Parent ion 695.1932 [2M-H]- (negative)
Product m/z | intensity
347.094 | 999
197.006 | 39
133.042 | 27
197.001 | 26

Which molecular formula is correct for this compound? C14H16N6O3S. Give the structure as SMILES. Cc1nc2n(n1)CCCC2NS(=O)(=O)c1cnc2onc(C)c2c1. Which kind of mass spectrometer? Bruker timsTOF Pro 2. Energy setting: stepped 20/40/60 eV. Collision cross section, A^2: 236.9.
